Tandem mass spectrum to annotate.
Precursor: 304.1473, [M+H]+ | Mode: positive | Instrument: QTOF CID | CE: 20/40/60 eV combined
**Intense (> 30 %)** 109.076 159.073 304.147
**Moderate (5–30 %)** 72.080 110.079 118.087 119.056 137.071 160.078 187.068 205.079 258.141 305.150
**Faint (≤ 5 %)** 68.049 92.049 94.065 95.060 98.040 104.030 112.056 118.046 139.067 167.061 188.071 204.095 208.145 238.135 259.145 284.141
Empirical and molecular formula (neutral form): C13H19F2N3O3. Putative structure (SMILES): Cc1nn(C(F)F)c(C)c1CC(=O)NC(C(=O)O)C(C)C.
